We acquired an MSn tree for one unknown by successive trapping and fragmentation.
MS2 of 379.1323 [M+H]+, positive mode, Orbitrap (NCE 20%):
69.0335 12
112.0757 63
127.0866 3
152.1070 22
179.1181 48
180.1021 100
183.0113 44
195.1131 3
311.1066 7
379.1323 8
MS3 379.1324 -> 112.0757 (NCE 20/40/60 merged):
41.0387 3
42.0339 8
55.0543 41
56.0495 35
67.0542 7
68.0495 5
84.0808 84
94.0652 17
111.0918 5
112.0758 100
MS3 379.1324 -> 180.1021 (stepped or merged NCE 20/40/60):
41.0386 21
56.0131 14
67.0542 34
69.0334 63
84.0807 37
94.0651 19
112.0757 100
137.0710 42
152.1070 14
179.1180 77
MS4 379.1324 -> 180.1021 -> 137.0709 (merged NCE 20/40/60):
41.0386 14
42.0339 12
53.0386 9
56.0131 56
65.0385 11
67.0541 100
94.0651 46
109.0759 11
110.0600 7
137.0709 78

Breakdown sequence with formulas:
C18H23N2O5S+ -(C12H13NO4S)-> C6H10NO+
C18H23N2O5S+ -(C8H9NO3S)-> C10H14NO2+
Q: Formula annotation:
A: C18H22N2O5S
Q: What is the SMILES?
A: c1(S(=O)(=O)NC(=O)C2CCN(C(=O)C3CC3)CC2)ccc2c(c1)CCO2
